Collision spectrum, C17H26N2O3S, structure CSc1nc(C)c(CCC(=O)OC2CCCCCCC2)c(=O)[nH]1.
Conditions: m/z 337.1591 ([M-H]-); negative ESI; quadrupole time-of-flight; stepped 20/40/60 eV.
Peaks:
Peak m/z:
135.056, 167.028, 178.992, 181.044, 183.059, 194.015, 207.023, 209.038, 337.159
INTENSITY:
3, 9, 5, 22, 8, 20, 3, 100, 90
CCS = 180.7
